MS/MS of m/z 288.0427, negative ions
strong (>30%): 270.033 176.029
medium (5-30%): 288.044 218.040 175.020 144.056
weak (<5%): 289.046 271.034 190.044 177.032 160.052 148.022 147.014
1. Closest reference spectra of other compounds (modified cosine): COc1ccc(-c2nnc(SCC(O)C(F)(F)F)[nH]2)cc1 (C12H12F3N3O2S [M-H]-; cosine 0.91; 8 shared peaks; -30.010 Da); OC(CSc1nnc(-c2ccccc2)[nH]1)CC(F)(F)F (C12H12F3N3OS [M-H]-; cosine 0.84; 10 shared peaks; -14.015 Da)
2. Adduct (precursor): [M-H]-
3. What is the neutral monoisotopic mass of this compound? 289.0497
4. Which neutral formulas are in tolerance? C11H10F3N3OS (+1.1 ppm), C10H21Cl2NS2 (+2.5 ppm), C14H4FN7 (-4.3 ppm), C6H13F2N5O2S2 (+7.3 ppm); 50 CHNOPSFCl formulas within 10 ppm
5. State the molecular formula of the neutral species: C11H10F3N3OS
6. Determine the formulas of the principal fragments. 270.033 C11H7F3N3S-; 218.040 C10H8N3OS-; 190.044 C9H8N3S-; 176.029 C8H6N3S-; 144.056 C8H6N3-
7. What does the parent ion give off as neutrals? H2O (water) to 270.033
8. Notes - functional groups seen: alcohol; thioether; benzene ring; trifluoromethyl
9. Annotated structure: OC(CSc1nnc(-c2ccccc2)[nH]1)C(F)(F)F
10. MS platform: Bruker timsTOF Pro 2
11. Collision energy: 20/40/60 eV combined
12. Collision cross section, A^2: 157.1
